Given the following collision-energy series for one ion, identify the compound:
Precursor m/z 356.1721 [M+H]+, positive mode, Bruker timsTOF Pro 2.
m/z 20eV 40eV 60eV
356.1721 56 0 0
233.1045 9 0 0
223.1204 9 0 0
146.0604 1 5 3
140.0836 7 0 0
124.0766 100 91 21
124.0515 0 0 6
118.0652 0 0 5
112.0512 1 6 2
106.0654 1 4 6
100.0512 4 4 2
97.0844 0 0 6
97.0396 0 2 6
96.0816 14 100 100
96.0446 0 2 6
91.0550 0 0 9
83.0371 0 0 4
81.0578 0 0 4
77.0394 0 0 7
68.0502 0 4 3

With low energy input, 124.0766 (C7H10NO+) is the prominent product ion; with high energy input, 96.0816 (C6H10N+) is.
FORMULA: C18H21N5O3
SMILES: Cc1ccc(N2N=C(C(=O)NC3CC(=O)N(C4CC4)C3)NCC2=O)cc1
